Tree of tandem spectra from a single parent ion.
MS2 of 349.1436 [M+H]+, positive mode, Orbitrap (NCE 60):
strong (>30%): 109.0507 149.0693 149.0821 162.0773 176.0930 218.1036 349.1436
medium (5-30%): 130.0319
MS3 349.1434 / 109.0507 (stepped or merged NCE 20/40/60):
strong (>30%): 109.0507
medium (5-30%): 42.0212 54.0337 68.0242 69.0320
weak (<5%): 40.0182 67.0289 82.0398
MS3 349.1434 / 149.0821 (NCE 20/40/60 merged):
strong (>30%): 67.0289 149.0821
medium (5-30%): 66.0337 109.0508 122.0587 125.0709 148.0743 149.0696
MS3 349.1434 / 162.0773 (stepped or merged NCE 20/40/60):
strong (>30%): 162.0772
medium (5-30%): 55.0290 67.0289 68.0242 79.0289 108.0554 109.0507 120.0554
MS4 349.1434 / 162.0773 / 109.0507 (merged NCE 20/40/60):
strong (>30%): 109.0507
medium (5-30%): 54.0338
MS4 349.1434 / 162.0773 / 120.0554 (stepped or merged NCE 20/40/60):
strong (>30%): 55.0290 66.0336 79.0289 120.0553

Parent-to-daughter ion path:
C15H21N6O2S+, minus C8H13NO2S gives C7H8N5+, minus C3H3N gives C4H5N4+
C15H21N6O2S+, minus C8H13NO2S gives C7H8N5+, minus CH2N2 gives C6H6N3+
Molecular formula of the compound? C15H20N6O2S
Top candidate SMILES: Cc1cc(N2CCOC(C(=O)N3CCSCC3)C2)n2ncnc2n1
